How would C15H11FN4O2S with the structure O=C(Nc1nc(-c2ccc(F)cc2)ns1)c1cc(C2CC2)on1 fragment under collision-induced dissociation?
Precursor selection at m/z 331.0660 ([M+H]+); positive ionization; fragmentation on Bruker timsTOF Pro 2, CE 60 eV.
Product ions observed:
large (> 30 %):
122.0407, 154.0129, 121.0328
medium (5–30 %):
69.0085, 136.0402 [C7H6NO2+], 127.0020, 95.0295 [C6H4F+], 222.0139 [C9H5FN3OS+]
small (≤ 5 %):
156.0087, 100.9811, 80.0499 [C5H6N+], 78.0341 [C5H4N+]
CCS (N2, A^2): 175.9
